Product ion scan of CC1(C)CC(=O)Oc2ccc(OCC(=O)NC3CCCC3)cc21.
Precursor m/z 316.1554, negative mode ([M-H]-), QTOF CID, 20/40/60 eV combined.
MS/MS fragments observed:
Dominant (>30%): [191.071 [C11H11O3-] 258.149 [C16H20NO2-]]
Intermediate (5-30%): [316.154 [C18H22NO4-] 163.076 [C10H11O2-] 162.069 [C10H10O2-] 108.022 [C6H4O2-] 148.053 [C9H8O2-]]
Minor (<5%): [121.030 [C7H5O2-] 135.006 175.041 [C10H7O3-] 190.089 [C11H12NO2-] 192.070]
